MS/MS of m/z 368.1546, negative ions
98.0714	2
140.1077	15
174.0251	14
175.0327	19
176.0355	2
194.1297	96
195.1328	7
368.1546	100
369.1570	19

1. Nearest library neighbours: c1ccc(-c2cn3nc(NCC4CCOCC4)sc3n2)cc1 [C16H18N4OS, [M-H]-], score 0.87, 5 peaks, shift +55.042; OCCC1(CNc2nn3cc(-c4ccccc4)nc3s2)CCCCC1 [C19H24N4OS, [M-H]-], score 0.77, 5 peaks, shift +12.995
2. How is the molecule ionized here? [M-H]-
3. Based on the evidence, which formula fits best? C19H23N5OS
4. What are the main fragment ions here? 140.1077 C8H14NO-
5. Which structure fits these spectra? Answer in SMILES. CN(C)C(=O)C1(CNc2nn3cc(-c4ccccc4)nc3s2)CCCC1
6. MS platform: Bruker timsTOF Pro 2
7. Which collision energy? 20 eV
8. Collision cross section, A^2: 196.8
